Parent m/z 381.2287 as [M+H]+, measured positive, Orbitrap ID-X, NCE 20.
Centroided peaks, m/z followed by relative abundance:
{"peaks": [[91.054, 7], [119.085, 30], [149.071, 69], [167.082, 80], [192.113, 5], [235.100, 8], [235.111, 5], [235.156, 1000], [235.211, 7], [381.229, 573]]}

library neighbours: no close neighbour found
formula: C22H28N4O2
precursor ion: C22H29N4O2+
fragments: 235.156 C12H19N4O+, 149.071 C8H9N2O+
smiles: CCC(C(=O)N1CCN(C(=O)c2cc3n(n2)CCCC3)CC1)c1ccccc1
